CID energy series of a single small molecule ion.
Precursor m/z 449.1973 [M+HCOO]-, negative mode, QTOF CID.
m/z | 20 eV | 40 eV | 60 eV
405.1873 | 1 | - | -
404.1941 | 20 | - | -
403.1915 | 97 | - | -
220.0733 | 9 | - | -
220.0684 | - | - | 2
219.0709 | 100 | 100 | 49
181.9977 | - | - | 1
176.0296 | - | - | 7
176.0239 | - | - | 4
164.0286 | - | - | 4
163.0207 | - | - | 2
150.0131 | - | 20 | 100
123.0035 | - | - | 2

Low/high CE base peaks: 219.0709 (C10H11N4S-) / 150.0131 (C6H4N3S-).
Q: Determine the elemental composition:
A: C19H28N6O2S
Q: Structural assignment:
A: n1cnc2sccc2c1N1CCN(C(=O)NC(CC(C)C)C(=O)N(C)C)CC1
